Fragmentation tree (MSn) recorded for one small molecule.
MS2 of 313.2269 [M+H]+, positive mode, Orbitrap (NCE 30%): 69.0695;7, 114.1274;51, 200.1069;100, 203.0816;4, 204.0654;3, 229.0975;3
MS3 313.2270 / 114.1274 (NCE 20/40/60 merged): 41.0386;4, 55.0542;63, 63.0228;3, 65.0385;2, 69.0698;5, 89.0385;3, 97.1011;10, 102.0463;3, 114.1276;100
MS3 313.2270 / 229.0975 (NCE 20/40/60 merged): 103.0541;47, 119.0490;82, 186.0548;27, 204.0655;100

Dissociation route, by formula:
C20H29N2O+, minus C13H13NO gives C7H16N+
What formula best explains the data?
C20H28N2O
Can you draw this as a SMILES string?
CCc1ccc2[nH]c(C)c(CN3CCCCC3CC)c(=O)c2c1
Which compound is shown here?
6-ethyl-3-[(2-ethyl-1-piperidinyl)methyl]-2-methyl-4-quinolinol
